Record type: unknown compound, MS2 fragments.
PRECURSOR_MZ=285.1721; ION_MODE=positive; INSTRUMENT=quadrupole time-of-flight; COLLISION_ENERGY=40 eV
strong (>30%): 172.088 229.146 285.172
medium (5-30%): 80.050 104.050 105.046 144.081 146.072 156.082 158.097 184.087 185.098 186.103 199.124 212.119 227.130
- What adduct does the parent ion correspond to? [M+H]+
- Precursor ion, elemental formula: C16H21N4O+
- Which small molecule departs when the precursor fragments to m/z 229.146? C3H4O
- State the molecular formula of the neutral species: C16H20N4O
- Substructures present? amide, pyridine, piperidine, pyrazole
- Which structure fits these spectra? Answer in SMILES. CCC(=O)N1CCC(c2cc(-c3ccncc3)[nH]n2)CC1
